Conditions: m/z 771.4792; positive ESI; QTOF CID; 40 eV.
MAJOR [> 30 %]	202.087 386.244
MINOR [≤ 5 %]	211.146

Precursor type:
[2M+H]+
What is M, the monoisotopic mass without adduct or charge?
385.2365
Neutral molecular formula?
C22H31N3O3
What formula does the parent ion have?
C44H63N6O6+
Fragment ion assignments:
386.244 C22H32N3O3+, 202.087 C12H12NO2+
SMILES:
COCCn1cc(C(=O)N2CCC(CN3CCOCC3)CC2)c2ccccc21
